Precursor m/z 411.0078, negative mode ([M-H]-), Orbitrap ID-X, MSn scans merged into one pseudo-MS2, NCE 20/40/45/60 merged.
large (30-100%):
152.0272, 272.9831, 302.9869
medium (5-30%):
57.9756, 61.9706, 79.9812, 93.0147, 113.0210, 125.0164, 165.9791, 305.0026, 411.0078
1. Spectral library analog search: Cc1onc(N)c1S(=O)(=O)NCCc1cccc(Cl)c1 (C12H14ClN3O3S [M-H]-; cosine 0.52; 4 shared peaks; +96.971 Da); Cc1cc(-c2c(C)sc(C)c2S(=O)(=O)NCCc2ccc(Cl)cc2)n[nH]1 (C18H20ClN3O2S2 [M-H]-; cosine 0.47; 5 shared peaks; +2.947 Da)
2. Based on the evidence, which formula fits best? C17H17ClN2O2S3
3. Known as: N-[2-(4-chlorophenyl)ethyl]-2-methyl-5-(4-methyl-1,3-thiazol-2-yl)thiophene-3-sulfonamide
4. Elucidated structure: Cc1csc(-c2cc(S(=O)(=O)NCCc3ccc(Cl)cc3)c(C)s2)n1
